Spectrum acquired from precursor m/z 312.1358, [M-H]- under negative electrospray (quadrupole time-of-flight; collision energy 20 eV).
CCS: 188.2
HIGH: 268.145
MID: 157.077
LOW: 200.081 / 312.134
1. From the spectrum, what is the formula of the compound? C17H19N3O3
2. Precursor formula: C17H18N3O3-
3. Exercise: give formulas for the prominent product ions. 268.145 C16H18N3O-; 157.077 C10H9N2-
4. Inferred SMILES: Cc1ccn(-c2ccc(C(=O)N3CCCC3CC(=O)O)cc2)n1
5. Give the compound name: 2-[(2S)-1-[4-(3-methyl-1H-pyrazol-1-yl)benzoyl]pyrrolidin-2-yl]acetic acid
